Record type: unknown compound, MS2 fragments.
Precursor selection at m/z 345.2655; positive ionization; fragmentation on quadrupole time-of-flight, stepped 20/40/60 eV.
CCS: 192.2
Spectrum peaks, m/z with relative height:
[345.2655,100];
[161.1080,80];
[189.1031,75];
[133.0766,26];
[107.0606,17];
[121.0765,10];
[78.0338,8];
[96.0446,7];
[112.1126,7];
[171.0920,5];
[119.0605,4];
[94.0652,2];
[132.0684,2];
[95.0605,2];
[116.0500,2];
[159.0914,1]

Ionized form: [M+H]+. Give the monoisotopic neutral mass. 344.2576. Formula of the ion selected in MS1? C20H33N4O+. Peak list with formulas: 189.1031 C11H13N2O+, 161.1080 C10H13N2+, 133.0766 C8H9N2+, 121.0765 C7H9N2+, 112.1126 C7H14N+, 107.0606 C6H7N2+, 96.0446 C5H6NO+, 78.0338 C5H4N+. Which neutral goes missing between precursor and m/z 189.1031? C9H20N2. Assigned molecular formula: C20H32N4O. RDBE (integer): 7. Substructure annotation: amide; tertiary amine; aniline nitrogen; pyridine; piperidine. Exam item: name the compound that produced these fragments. dimethyl(2-{1-[1-(pyridin-2-yl)piperidine-3-carbonyl]piperidin-4-yl}ethyl)amine. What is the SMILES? C1C(C(=O)N2CCC(CCN(C)C)CC2)CCCN1c1ccccn1.
